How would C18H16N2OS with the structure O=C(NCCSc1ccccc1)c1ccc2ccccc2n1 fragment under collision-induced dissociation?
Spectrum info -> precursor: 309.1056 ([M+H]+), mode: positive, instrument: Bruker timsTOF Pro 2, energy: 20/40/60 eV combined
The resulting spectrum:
abundant (above 30% of base peak): 109.0112 [C6H5S+],128.0502 [C9H6N+],137.0427 [C8H9S+]
less abundant (5-30%): 91.0546,103.0548,104.0623,135.0271 [C8H7S+],155.0614 [C10H7N2+],199.0873 [C12H11N2O+],309.1063 [C18H17N2OS+]
low abundance (below 5%): 65.0389,77.0388 [C6H5+],101.0391
CCS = 170.7
